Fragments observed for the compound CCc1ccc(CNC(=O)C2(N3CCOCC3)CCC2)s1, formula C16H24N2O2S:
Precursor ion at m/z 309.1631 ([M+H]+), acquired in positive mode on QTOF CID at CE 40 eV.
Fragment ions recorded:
91.055:8
97.011:6
110.020:4
112.077:31
125.043:60
140.108:100
CCS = 176.0
